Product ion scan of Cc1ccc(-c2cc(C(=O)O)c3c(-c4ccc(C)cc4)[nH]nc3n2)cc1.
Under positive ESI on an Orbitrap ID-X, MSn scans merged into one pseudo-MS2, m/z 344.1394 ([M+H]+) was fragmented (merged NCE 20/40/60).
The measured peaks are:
strong (>30%): 344.1389 [C21H18N3O2+]
medium (5-30%): 257.1199 301.1099 256.1120 91.0541 [C7H7+] 118.0650 241.0887 254.0964 326.1288 [C21H16N3O+]
weak (<5%): 65.0385 183.0917 243.1168 168.0681 255.1042 270.1278 271.1349
